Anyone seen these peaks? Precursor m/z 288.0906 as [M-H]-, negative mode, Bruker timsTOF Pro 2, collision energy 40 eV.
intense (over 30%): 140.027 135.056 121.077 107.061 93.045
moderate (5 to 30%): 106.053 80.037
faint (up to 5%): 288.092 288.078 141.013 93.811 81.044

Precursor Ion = C15H15ClN3O-
Fragments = 140.027 C7H7ClN-, 135.056 C7H7N2O-, 121.077 C7H9N2-, 107.061 C6H7N2-, 106.053 C6H6N2-, 93.045 C5H5N2-, 81.044 C4H5N2-, 80.037 C4H4N2-
Formula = C15H16ClN3O
Smiles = Cc1cc(NC(=O)C2CCc3nccn3C2)ccc1Cl
Name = N-(4-chloro-3-methylphenyl)-5H,6H,7H,8H-imidazo[1,2-a]pyridine-6-carboxamide
